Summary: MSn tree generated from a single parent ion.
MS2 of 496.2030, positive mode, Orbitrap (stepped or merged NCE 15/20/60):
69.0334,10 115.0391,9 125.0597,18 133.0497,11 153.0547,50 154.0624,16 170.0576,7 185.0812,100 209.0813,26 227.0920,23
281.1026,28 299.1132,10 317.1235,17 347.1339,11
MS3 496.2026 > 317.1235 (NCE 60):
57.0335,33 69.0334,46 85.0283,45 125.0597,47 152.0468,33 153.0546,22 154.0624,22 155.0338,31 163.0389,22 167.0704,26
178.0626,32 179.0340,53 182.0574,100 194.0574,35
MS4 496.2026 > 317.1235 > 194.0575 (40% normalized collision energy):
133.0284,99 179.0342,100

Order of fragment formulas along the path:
C20H34NO13+ -(C6H13NO5)-> C14H21O8+ -(C4H11O4)-> C10H10O4+
- Adduct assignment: [M+NH4]+
- Neutral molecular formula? C20H30O13
- In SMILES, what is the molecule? COc1cc(OC2OC(COC3OCC(O)C(O)C3O)C(O)C(O)C2O)cc(OC)c1OC
